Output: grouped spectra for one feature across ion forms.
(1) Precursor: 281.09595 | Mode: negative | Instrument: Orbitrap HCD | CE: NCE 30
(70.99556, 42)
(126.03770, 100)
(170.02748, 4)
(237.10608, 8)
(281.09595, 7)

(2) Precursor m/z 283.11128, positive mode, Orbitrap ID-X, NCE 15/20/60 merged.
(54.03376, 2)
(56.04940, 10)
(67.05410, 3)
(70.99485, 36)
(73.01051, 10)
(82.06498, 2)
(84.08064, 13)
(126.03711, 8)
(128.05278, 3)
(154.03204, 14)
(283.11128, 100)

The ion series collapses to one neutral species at 282.1032 from 281.09595 as [M-H]-, 282.1040 from 283.11128 as [M+H]+.
1. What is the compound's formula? C13H18N2O3S
2. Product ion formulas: from the [M-H]- precursor, 237.10608 C12H17N2OS-, 126.03770 C6H8NS-
3. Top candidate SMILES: CCc1nc(C)c(C(=O)N2CCC(C)(C(=O)O)C2)s1
